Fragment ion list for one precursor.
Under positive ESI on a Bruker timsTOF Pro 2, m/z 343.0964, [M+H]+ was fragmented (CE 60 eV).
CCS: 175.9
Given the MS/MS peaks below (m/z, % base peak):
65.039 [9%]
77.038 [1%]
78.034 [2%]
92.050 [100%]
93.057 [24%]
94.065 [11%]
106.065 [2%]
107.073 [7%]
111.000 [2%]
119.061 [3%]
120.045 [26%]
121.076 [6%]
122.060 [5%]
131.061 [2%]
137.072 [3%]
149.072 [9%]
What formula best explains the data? C17H15ClN4O2. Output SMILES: c1cc(C)ncc1C(=O)NCCc1nc(-c2cccc(Cl)c2)no1.
